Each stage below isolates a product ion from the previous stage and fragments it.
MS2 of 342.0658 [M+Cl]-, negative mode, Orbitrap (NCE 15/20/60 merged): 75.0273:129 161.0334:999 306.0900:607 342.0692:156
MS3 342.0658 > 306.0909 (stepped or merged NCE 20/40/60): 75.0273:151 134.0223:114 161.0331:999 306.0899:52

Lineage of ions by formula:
C12H16ClF3N3OS- -(ClH)-> C12H15F3N3OS-
Question: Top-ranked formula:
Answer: C12H16F3N3OS
Question: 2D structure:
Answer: CC(C)SCCNC(=O)Nc1cc(C(F)(F)F)ccn1
Question: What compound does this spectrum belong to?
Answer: 3-[2-(propan-2-ylsulfanyl)ethyl]-1-[4-(trifluoromethyl)pyridin-2-yl]urea
